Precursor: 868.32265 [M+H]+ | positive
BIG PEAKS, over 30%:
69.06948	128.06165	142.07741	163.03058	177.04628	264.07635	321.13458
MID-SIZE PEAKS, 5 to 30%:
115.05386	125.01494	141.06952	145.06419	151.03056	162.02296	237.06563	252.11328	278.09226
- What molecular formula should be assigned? C45H50ClN7O7S
- Indicative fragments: 125.01494 = chlorobenzyl; 69.06948 = prenyl cation
- What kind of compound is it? Organoheterocyclic compounds > Diazinanes > Piperazines
- Inferred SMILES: CC1(C)CCC(CN2CCN(c3ccc(C(=O)NS(=O)(=O)c4ccc(NCC5CCOCC5)c([N+](=O)[O-])c4)c(Oc4cnc5[nH]ccc5c4)c3)CC2)=C(c2ccc(Cl)cc2)C1
- Assigned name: Venetoclax
- Instrument: Orbitrap ID-X
- Collision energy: 60% (normalized)
